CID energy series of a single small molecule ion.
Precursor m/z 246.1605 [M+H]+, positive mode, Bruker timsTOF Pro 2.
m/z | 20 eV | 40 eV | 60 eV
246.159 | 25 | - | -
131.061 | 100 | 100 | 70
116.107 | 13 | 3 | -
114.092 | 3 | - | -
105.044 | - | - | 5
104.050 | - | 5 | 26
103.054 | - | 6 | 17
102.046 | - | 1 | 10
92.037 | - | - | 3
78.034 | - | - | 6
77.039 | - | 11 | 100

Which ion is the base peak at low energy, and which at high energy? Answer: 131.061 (C8H7N2+) and 77.039 (C6H5+), respectively.
Q: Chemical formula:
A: C14H19N3O
Q: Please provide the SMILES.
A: CC1CCOCCN1Cc1ccc2cn[nH]c2c1
